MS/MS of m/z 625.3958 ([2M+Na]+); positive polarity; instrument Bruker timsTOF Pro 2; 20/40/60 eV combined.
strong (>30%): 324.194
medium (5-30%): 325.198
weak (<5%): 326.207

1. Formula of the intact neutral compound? C19H27NO2
